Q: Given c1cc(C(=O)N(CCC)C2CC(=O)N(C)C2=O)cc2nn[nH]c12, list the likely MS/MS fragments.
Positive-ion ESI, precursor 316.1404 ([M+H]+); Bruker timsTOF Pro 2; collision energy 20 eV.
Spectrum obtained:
118.0295 9; 125.1082 2 = C7H13N2+; 143.1187 2 = C7H15N2O+; 146.0356 100 = C7H4N3O+; 205.1093 8 = C10H13N4O+; 316.1402 5 = C15H18N5O3+
Ion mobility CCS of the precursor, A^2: 181.9
